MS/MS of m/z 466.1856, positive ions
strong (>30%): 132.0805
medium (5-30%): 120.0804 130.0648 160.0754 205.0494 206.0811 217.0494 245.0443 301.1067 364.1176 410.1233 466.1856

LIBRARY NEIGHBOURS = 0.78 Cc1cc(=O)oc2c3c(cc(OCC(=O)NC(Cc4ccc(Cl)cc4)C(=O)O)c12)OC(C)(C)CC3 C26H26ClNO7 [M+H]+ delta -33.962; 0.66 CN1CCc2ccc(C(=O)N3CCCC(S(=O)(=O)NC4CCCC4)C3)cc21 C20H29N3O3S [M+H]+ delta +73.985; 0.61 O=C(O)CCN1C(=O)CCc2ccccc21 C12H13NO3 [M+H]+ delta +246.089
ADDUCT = [M+H]+
NEUTRAL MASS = 465.1788
FORMULA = C26H27NO7
DIAGNOSTIC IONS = 120.0804 = phenylalanine immonium
CLASS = Organic acids and derivatives / Carboxylic acids and derivatives
GROUPS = carboxylic acid, amide, benzene ring
SMILES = Cc1cc(=O)oc2c3c(cc(OCC(=O)NC(Cc4ccccc4)C(=O)O)c12)OC(C)(C)CC3
INSTRUMENT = Orbitrap ID-X
COLLISION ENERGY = stepped or merged NCE 20/30/60
